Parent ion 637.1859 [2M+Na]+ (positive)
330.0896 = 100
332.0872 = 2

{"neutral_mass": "307.0991", "formula": "C14H17N3O3S", "instrument": "Bruker timsTOF Pro 2", "collision_energy": "20/40/60 eV combined", "ccs": "237.4"}
